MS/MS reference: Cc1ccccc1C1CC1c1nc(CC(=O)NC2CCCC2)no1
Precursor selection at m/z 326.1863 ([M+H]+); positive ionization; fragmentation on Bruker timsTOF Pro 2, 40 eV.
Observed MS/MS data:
241.099 : 118 "C14H13N2O2+"
159.081 : 1000
144.060 : 325
141.070 : 391
131.085 : 619 "C10H11+"
129.070 : 151 "C10H9+"
100.051 : 83 "C3H6N3O+"
91.055 : 73 "C7H7+"
CCS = 190.4
